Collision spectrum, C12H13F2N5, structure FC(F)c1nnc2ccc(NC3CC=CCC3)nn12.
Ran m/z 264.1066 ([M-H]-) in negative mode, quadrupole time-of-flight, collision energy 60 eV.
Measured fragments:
Minor [0-5%]: 121.0209 136.0312 142.0395 163.0422
Moderate [5-30%]: 77.0145 88.0190 89.0139 91.0298 115.0297 116.0251 118.0407 137.0257 164.0382 169.0330 190.0531
Major [30-100%]: 149.0269
